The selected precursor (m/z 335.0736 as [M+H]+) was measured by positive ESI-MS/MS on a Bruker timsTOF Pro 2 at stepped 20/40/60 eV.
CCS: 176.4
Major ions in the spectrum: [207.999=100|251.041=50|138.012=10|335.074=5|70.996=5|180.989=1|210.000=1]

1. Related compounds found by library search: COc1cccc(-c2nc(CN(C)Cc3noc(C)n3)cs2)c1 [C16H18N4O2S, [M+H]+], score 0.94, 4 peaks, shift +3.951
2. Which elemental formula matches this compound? C15H15ClN4OS
3. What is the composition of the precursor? C15H16ClN4OS+
4. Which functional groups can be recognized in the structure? tertiary amine, benzene ring, thiazole, aryl chloride
5. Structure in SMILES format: Cc1nc(CN(C)Cc2csc(-c3ccc(Cl)cc3)n2)no1
6. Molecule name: {[2-(4-chlorophenyl)-1,3-thiazol-4-yl]methyl}(methyl)[(5-methyl-1,2,4-oxadiazol-3-yl)methyl]amine
